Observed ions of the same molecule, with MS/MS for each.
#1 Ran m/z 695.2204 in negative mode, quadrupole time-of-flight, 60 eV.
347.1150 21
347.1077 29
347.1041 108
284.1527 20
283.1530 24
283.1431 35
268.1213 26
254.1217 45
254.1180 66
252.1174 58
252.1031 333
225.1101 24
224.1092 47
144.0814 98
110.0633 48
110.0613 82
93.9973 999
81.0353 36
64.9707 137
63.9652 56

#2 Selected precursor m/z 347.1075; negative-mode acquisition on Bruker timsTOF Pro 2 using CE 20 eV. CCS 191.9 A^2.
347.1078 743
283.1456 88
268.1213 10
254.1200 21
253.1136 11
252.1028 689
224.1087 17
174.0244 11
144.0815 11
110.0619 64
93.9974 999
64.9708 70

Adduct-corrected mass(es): 348.1138 from 695.2204 as [2M-H]-, 348.1148 from 347.1075 as [M-H]-.
Formula	C17H20N2O4S
Fragments	from the [2M-H]- precursor, 252.1031 C16H14NO2-; 144.0814 C10H10N-; 110.0613 C6H8NO-; 93.9973 CH4NO2S-; 64.9707 HO2S-
Smiles	CNS(=O)(=O)c1cc(C(=O)NCC2(c3ccccc3)CC2)c(C)o1
